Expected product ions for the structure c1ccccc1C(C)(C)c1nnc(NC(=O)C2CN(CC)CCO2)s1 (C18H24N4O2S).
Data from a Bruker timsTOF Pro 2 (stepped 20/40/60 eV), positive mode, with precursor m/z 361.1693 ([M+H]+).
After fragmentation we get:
84.0816 = 21 | 86.0974 = 6 | 91.0550 = 5 | 102.0130 = 3 | 114.0920 = 67 | 119.0862 = 8 | 142.0868 = 3 | 220.0910 = 26 |
361.1707 = 100
CCS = 191.9
